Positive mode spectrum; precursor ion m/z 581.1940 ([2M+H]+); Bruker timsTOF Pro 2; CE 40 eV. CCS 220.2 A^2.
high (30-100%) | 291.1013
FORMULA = C14H15ClN4O
FRAGMENTS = 291.1013 C14H16ClN4O+
